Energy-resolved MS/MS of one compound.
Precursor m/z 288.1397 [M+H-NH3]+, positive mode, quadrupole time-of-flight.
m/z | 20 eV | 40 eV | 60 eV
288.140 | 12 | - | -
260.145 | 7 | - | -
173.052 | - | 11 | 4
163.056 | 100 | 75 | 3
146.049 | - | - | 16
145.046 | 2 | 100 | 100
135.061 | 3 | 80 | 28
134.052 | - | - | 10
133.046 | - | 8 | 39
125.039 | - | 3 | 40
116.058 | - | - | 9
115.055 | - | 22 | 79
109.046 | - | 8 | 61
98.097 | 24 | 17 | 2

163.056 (C10H8FO+) dominates at low energy and 145.046 (C10H6F+) at high energy.
fragments	163.056 C10H8FO+; 145.046 C10H6F+; 135.061 C9H8F+; 133.046 C9H6F+; 109.046 C7H6F+; 98.097 C6H12N+
formula	C17H21FN2O2
name	2-{N-cyclopentyl-1-[2-(4-fluorophenyl)cyclopropyl]formamido}acetamide
smiles	NC(=O)CN(C(=O)C1CC1c1ccc(F)cc1)C1CCCC1
